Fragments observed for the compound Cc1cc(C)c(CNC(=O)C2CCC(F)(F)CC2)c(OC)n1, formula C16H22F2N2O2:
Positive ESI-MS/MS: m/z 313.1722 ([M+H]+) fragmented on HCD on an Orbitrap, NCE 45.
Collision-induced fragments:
99.0603 (31), 120.0807 (97), 122.0963 (68), 135.0677 (53), 136.0757 (46), 138.0913 (384), 150.0913 (999)
